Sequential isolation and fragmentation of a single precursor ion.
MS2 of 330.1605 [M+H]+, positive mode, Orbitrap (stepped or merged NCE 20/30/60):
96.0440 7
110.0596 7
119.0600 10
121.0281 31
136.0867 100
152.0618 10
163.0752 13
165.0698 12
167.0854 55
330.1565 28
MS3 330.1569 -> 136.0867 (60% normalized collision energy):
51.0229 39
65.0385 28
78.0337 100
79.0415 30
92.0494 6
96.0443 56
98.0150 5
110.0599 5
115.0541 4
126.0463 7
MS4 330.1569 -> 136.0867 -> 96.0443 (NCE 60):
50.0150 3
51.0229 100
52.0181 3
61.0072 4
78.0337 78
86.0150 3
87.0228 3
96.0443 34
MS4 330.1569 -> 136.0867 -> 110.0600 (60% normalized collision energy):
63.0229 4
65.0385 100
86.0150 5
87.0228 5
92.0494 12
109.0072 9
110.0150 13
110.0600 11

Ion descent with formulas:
C21H20N3O+ -(C14H10O)-> C7H10N3+
1. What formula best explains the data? C21H19N3O
2. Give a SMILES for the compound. CC(=NNC(=O)C(c1ccccc1)c1ccccc1)c1ccccn1
